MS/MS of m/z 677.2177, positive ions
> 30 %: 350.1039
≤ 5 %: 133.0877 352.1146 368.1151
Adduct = [2M+Na]+
Neutral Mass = 327.1140
Formula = C15H21NO5S
Fragments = 350.1039 C15H21NNaO5S+
Smiles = COC1CCC(NS(=O)(=O)c2cccc3c2OCCO3)CC1
Instrument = Bruker timsTOF Pro 2
Collision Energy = 40 eV
Ccs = 298.6
